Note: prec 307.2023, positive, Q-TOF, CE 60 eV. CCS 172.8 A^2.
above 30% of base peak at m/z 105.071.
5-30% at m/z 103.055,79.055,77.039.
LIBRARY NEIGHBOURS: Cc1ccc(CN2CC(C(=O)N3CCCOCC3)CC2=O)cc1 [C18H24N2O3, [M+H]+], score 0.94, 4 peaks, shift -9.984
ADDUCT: [M+H]+
CANDIDATE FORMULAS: C10H26N8OS (0.0 ppm), C17H26N2O3 (+2.2 ppm), C16H31ClO3 (-3.8 ppm); 14 CHNOPSFCl formulas within 10 ppm
FORMULA: C17H26N2O3
FRAGMENTS: 105.071 C8H9+, 103.055 C8H7+, 79.055 C6H7+, 77.039 C6H5+
SMILES: Cc1ccc(CN(CCO)C(=O)NC(C)C2CCOC2)cc1
